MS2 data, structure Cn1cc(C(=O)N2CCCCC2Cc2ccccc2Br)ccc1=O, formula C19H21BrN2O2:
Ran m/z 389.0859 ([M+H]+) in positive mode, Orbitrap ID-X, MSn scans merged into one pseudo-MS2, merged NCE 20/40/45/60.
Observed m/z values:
136.039   100 <C7H6NO2+>; 138.055   72 <C7H8NO2+>; 84.081   59 <C5H10N+>; 389.086   42 <C19H22BrN2O2+>; 252.038   24 <C12H15BrN+>; 55.018   22 <C3H3O+>; 109.052   22 <C6H7NO+>; 95.013   20
